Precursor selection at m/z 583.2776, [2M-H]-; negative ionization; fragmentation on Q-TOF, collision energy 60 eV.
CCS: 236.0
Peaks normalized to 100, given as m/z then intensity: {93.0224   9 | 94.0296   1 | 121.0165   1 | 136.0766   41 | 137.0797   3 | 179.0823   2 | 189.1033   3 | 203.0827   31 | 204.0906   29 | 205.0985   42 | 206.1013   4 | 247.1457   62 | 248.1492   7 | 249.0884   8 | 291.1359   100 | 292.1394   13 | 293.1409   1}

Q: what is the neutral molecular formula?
C15H20N2O4
Give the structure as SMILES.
CC(C)Oc1cncc(C(=O)N2CCC(C(=O)O)CC2)c1
